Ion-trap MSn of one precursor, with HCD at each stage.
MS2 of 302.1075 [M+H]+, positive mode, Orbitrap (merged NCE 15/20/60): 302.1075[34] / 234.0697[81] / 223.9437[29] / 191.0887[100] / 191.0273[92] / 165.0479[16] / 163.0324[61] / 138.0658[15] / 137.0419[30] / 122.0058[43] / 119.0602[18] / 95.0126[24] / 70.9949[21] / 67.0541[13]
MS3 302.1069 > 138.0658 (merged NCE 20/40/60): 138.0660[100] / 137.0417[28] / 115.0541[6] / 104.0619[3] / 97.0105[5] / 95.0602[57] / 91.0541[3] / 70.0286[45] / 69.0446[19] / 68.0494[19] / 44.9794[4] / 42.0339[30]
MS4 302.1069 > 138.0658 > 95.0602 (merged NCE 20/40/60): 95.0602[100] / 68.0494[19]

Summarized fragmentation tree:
C14H16N5OS+ -(C8H8N2S)-> C6H8N3O+ -(CHNO)-> C5H7N2+
FORMULA: C14H15N5OS
SMILES: Cc1nc(-n2cccc2)sc1C(=O)NCCn1cccn1
NAME: 4-methyl-N-[2-(1H-pyrazol-1-yl)ethyl]-2-(1H-pyrrol-1-yl)-1,3-thiazole-5-carboxamide
